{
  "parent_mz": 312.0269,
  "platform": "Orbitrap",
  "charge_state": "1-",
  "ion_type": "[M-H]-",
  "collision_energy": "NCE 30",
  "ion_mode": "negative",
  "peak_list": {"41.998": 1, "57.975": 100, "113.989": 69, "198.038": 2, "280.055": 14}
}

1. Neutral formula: C15H11N3OS2
2. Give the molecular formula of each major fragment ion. 280.055 C15H10N3OS-, 113.989 C3H2N2OS-
3. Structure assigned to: 5-(10H-phenothiazin-10-ylmethyl)-1,3,4-oxadiazole-2(3H)-thione
4. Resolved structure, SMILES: S=c1[nH]nc(CN2c3ccccc3Sc3ccccc32)o1
